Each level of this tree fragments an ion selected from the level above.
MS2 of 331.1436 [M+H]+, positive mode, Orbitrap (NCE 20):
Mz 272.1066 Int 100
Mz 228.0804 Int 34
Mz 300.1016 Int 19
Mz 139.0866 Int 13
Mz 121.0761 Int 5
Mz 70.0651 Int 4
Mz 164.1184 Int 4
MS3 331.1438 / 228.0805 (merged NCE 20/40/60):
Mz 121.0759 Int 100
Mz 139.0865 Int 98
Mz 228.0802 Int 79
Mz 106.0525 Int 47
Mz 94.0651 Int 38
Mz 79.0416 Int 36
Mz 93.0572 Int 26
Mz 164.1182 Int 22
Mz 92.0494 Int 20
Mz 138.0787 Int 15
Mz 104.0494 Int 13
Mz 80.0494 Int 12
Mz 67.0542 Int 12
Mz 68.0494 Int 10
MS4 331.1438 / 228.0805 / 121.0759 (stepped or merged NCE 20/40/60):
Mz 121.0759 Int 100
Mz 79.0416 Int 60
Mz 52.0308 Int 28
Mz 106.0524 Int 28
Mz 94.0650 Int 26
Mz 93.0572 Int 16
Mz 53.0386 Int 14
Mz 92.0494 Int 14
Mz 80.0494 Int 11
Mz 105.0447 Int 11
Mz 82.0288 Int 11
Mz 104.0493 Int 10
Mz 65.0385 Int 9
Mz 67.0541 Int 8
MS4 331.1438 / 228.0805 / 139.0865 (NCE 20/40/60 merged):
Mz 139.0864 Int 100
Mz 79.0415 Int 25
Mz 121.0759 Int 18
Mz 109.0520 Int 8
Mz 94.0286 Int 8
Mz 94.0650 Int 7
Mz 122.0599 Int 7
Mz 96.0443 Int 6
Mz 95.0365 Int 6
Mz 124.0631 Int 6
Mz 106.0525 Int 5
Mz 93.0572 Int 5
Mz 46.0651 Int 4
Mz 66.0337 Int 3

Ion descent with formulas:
C13H23N4O4S+, minus C4H9NO2 gives C9H14N3O2S+, minus C2H5NO2S gives C7H9N2+
- Top-ranked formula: C13H22N4O4S
- Resolved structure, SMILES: CCOCCNS(=O)(=O)c1cccc(N(C)CC(=O)NC)n1
